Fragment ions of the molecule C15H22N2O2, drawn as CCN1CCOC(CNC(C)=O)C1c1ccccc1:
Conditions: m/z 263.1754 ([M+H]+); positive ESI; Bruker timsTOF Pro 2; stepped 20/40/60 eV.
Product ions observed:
mz	rel. int.	label
72.082	141	C4H10N+
91.055	101	C7H7+
113.085	25	C6H11NO+
115.055	44	C9H7+
117.071	79	C9H9+
132.082	35	C9H10N+
144.082	52	C10H10N+
146.097	24	C10H12N+
158.097	26	C11H12N+
161.121	27	C11H15N+
172.113	23	C12H14N+
176.108	72	C11H14NO+
192.139	286	C12H18NO+
204.139	1000	C13H18NO+
218.119	101	C13H16NO2+
263.176	484	C15H23N2O2+
